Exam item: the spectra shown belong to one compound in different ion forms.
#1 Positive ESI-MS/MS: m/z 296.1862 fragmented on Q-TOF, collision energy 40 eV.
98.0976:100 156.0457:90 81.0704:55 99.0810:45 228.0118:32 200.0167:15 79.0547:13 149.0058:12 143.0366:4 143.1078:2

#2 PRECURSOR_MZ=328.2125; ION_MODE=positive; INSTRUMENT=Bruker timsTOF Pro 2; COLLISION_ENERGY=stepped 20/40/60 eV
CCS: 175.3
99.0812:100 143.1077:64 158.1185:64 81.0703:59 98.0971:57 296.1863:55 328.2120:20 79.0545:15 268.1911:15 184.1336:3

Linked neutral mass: 327.2051 from 296.1862 as [M+H-CH3OH]+; 327.2052 from 328.2125 as [M+H]+
{"formula": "C17H29NO5", "fragments": "from the [M+H-CH3OH]+ precursor, 99.0810 C6H11O+, 98.0976 C6H12N+, 81.0704 C6H9+, 79.0547 C6H7+", "smiles": "COC(=O)C1(N(C)C(=O)C(C)OCC2CCCCO2)CCCC1"}
